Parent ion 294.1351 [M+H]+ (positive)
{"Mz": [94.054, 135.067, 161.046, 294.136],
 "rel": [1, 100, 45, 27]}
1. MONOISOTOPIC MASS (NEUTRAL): 293.1277
2. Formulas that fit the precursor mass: C16H15N5O (+0.6 ppm), C15H19NO5 (+5.1 ppm), C10H17F2N5O3 (-7.2 ppm); 23 CHNOPSFCl formulas within 10 ppm
3. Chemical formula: C16H15N5O
4. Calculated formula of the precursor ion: C16H16N5O+
5. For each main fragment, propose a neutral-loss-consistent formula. 161.046 C7H5N4O+, 135.067 C6H7N4+
6. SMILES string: O=C(Nc1nnc2ccccn12)NC1Cc2ccccc2C1
7. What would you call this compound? 3-(2,3-dihydro-1H-inden-2-yl)-1-{[1,2,4]triazolo[4,3-a]pyridin-3-yl}urea
8. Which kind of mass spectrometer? Bruker timsTOF Pro 2
9. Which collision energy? 20 eV
10. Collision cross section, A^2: 163.7
